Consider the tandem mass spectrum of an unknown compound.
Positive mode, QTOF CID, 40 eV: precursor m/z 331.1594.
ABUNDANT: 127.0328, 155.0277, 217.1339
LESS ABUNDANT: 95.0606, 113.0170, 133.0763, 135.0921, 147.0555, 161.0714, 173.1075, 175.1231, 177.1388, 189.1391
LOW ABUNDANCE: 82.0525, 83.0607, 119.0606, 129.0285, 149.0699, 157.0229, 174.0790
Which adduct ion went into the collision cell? [M+H]+
MONOISOTOPIC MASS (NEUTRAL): 330.1514
What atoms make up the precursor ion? C17H23N4OS+
Formula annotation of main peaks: 217.1339 C13H17N2O+; 161.0714 C9H9N2O+; 155.0277 C6H7N2OS+; 127.0328 C5H7N2S+; 113.0170 C4H5N2S+
Q: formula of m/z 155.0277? C6H7N2OS+
Name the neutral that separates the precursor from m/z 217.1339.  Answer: C4H6N2S
Based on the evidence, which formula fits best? C17H22N4OS
Index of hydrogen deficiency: 9
Q: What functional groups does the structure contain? amide; aniline nitrogen; thioether; benzene ring; piperidine; imidazole
In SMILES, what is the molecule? c1ccc(N2CCCCC2)c(NC(=O)CSc2nccn2C)c1
